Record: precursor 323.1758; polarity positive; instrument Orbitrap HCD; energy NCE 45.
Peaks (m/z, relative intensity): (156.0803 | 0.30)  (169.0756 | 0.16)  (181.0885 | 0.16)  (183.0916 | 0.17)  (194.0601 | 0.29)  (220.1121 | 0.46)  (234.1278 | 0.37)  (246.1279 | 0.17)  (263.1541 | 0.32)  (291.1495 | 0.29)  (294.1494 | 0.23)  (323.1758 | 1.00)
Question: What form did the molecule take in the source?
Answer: [M+H]+
Question: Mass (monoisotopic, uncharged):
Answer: 322.1681
Question: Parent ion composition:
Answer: C20H23N2O2+
Question: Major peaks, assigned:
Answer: 263.1541 C18H19N2+, 234.1278 C17H16N+, 220.1121 C16H14N+
Question: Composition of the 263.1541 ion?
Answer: C18H19N2+
Question: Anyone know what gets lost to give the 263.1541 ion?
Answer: C2H4O2
Question: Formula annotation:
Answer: C20H22N2O2
Question: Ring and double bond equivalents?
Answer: 11
Question: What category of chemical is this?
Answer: Alkaloids and derivatives > Akuammilan and related alkaloids
Question: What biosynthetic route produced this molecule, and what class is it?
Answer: Alkaloids / Tryptophan alkaloids
Question: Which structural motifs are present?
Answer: ester, methoxy, tertiary amine, benzene ring
Question: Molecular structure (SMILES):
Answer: CC=C1CN2CCC34C(=Nc5ccccc53)C2CC1C4C(=O)OC
Question: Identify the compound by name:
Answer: Strictamine
Question: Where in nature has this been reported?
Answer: Vinca minor, Rhazya stricta, Alstonia scholaris, Tabernaemontana bovina and 5 more
